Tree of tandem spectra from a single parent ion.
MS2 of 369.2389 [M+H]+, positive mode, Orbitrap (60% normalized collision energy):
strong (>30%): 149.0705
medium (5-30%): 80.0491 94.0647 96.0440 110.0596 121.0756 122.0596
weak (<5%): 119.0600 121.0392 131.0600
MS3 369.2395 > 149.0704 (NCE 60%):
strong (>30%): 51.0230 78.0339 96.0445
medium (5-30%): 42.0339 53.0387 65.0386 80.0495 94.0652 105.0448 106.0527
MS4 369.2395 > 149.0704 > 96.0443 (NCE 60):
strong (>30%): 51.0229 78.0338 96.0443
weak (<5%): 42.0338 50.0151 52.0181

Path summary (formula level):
C20H29N6O+ -(C12H20N4)-> C8H9N2O+ -(C3H3N)-> C5H6NO+
1. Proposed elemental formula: C20H28N6O
2. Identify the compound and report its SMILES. Cc1cc(N2CCN(C(=O)c3cccnc3N(C)C)CC2)nc(C(C)C)n1
